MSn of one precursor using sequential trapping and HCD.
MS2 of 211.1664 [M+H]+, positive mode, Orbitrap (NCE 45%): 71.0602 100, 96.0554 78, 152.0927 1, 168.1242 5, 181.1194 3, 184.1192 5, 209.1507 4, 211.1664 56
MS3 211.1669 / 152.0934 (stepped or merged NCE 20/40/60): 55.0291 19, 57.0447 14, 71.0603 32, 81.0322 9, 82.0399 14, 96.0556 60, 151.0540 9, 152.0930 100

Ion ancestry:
C9H19N6+, minus C3H9N gives C6H10N5+
{"formula": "C9H18N6", "smiles": "CN(C)c1nc(N(C)C)nc(N(C)C)n1", "name": "altretamine"}
